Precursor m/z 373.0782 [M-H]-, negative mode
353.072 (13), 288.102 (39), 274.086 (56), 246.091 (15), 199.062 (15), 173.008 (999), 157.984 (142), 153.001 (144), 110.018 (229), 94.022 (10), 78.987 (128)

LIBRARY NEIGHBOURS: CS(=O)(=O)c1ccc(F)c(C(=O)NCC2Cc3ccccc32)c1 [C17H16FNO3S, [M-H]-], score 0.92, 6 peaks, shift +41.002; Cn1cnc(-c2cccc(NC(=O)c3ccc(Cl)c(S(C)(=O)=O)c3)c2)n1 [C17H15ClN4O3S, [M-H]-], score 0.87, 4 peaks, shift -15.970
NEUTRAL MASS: 374.0849
CANDIDATE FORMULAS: C17H13ClF2N6 (-0.9 ppm), C17H15FN4O3S (+1.6 ppm), C20H20ClO3P (+4.3 ppm), C12H10N10O5 (+5.1 ppm), C14H19FN4O3S2 (-7.4 ppm); 153 CHNOPSFCl formulas within 10 ppm
FORMULA: C17H15FN4O3S
GROUPS: amide; sulfone; benzene ring; aryl fluoride
SMILES: Cn1cnnc1-c1cccc(NC(=O)c2cc(S(C)(=O)=O)ccc2F)c1
INSTRUMENT: Bruker timsTOF Pro 2
COLLISION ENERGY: 40 eV
CCS: 191.7
